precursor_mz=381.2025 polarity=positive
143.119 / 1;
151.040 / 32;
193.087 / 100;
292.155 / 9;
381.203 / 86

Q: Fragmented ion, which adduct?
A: [M+H]+
Q: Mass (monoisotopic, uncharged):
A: 380.1947
Q: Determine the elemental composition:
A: C19H28N2O6
Q: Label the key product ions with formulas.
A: 292.155 C16H22NO4+, 193.087 C11H13O3+, 151.040 C8H7O3+
Q: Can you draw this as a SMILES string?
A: COc1cc(C(=O)N2CCOC(CN(C)CC(=O)O)C2)ccc1OC(C)C
Q: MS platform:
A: Bruker timsTOF Pro 2
Q: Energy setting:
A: 20 eV
Q: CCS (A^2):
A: 196.2
